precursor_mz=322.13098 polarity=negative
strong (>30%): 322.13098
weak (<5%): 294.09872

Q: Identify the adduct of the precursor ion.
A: [M-H]-
Q: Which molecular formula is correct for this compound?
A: C17H17N5O2
Q: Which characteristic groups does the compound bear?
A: ester, aniline nitrogen, benzene ring, pyrazole, pyrimidine
Q: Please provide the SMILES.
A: CCOC(=O)c1cnn(-c2cc(Nc3ccccc3)ncn2)c1C
Q: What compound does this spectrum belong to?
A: ethyl 1-(6-anilino-4-pyrimidinyl)-5-methyl-1H-pyrazole-4-carboxylate
Q: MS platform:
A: Orbitrap ID-X
Q: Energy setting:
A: NCE 20%
